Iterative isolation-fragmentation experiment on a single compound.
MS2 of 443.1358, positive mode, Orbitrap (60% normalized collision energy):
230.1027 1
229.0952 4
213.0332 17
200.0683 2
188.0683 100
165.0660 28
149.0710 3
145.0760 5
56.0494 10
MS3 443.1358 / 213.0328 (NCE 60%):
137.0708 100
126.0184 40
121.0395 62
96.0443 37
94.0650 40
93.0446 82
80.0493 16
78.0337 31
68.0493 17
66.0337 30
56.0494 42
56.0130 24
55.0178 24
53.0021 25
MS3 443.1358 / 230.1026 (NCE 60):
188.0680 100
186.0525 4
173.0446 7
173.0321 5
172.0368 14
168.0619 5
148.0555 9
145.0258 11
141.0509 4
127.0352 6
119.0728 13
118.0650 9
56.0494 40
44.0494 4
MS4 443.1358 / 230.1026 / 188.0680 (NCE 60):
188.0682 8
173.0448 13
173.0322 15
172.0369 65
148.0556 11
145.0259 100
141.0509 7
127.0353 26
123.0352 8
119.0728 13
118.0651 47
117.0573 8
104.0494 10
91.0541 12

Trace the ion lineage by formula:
C19H22F3N4O3S+, minus C11H13F3N2 gives C8H9N2O3S+
Adduct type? [M+H]+
Empirical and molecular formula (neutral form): C19H21F3N4O3S
Enter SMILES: O=C1NCCCn2cc(S(=O)(=O)N3CCN(c4cccc(C(F)(F)F)c4)CC3)cc21
Proper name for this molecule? 8-({4-[3-(TRIFLUOROMETHYL)PHENYL]PIPERAZIN-1-YL}SULFONYL)-1H,2H,3H,4H,5H-PYRROLO[1,2-A][1,4]DIAZEPIN-1-ONE
